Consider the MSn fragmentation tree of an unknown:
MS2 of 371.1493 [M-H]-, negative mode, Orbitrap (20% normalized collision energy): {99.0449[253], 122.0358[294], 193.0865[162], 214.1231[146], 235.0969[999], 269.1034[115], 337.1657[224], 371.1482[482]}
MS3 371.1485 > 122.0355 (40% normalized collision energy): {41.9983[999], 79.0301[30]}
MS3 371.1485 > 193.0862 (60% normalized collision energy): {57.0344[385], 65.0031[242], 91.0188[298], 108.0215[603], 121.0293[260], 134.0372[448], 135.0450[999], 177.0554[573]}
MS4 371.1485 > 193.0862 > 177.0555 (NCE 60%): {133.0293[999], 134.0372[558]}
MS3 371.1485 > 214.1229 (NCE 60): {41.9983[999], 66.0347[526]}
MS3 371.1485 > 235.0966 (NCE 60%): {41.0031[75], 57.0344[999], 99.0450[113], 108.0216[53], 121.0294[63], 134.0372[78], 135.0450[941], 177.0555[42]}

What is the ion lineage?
C21H23O6- -(C10H10O3)-> C11H13O3- -(CH4)-> C10H9O3-
C21H23O6- -(C8H8O2)-> C13H15O4-
Formula: C21H24O6
Smiles: COc1cc(CCC(=O)CC(=O)CCc2ccc(O)c(OC)c2)ccc1O
Name: Tetrahydrocurcumin
